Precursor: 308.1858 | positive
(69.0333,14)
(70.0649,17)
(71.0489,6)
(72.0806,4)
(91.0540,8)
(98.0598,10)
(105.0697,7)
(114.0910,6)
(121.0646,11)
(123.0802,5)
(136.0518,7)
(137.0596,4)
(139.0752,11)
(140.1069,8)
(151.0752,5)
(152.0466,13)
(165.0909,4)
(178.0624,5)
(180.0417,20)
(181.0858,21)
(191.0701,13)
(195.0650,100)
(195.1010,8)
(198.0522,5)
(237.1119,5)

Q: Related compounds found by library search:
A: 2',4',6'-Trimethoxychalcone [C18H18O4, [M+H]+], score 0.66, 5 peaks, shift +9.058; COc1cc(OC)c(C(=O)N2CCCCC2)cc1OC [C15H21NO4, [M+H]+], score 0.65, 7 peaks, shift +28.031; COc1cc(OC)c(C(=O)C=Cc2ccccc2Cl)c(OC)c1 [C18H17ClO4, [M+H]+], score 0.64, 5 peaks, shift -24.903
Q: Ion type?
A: [M+H]+
Q: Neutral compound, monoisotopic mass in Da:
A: 307.1784
Q: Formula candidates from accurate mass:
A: C17H25NO4 (+0.5 ppm), C15H27F2NOS (+1.2 ppm), C18H21N5 (-3.8 ppm); 9 CHNOPSFCl formulas within 5 ppm
Q: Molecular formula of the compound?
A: C17H25NO4
Q: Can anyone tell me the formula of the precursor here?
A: C17H26NO4+
Q: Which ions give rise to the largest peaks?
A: 195.0650 C10H11O4+, 181.0858 C10H13O3+, 180.0417 C9H8O4+, 70.0649 C4H8N+, 69.0333 C4H5O+
Q: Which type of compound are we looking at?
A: Carbonyl compounds
Q: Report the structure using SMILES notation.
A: COc1cc(OC)cc(OC)c1C(=O)CCCN1CCCC1
Q: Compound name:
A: Buflomedil
Q: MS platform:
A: Orbitrap ID-X
Q: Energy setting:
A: 60% (normalized)
